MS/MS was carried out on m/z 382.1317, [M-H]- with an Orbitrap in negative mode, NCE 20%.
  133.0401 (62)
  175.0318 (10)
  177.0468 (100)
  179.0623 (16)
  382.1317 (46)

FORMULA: C21H22ClN3O2
RDBE: 12
SMILES: O=C(NCCn1cc(-c2ccco2)cn1)C1(c2ccc(Cl)cc2)CCCC1
